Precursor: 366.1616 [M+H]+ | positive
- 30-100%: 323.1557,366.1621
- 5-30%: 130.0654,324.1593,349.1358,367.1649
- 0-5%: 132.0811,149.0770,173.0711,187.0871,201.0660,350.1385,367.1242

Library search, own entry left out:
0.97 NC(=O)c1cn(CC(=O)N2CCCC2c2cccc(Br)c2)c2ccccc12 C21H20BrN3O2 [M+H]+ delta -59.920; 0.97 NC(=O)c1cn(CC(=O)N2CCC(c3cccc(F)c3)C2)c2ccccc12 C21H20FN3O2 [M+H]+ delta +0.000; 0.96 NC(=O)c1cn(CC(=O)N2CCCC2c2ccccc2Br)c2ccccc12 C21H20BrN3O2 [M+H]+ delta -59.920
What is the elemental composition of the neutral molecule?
C21H20FN3O2
What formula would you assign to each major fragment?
349.1358 C21H18FN2O2+; 323.1557 C20H20FN2O+; 130.0654 C9H8N+
Informative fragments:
130.0654 = indolylmethyl (quinolinium)
Proposed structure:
NC(=O)c1cn(CC(=O)N2CCCC2c2ccc(F)cc2)c2ccccc12
Which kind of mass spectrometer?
Bruker timsTOF Pro 2
Collision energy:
20 eV
Collision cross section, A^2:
187.5
